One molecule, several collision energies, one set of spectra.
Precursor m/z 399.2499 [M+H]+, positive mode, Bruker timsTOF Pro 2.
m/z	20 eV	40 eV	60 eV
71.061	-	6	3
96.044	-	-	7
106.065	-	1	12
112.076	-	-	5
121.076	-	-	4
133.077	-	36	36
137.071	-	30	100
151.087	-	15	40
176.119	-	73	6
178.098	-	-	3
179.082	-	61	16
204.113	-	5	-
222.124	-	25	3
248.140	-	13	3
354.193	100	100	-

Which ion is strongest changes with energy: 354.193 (C19H24N5O2+) at the low end, 137.071 (C7H9N2O+) at the high end.
{"fragments": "354.193 C19H24N5O2+; 248.140 C13H18N3O2+; 222.124 C11H16N3O2+; 179.082 C9H11N2O2+; 176.119 C10H14N3+; 151.087 C8H11N2O+; 137.071 C7H9N2O+; 133.077 C8H9N2+", "formula": "C21H30N6O2", "smiles": "Cc1nc(C)c(CCC(=O)N2CCN(c3ccc(CN(C)C)cn3)CC2)c(=O)[nH]1"}
